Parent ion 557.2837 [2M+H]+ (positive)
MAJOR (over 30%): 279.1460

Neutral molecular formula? C13H18N4O3
Instrument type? Bruker timsTOF Pro 2
Collision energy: 20 eV
Collision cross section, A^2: 229.8
